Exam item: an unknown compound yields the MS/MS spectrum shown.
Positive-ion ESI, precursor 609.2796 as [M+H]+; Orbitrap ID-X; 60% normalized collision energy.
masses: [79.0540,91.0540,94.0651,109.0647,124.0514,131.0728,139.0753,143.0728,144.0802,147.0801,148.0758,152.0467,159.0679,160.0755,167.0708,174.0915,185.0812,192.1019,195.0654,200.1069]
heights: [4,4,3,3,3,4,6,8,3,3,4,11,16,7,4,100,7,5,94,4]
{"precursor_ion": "C33H41N2O9+", "formula": "C33H40N2O9", "rdbe": "15", "name": "reserpine", "smiles": "c12cc(OC)ccc1c1c([nH]2)C2CC3C(CC(OC(=O)c4cc(OC)c(OC)c(OC)c4)C(OC)C3C(=O)OC)CN2CC1", "main_family": "Apocynaceae"}
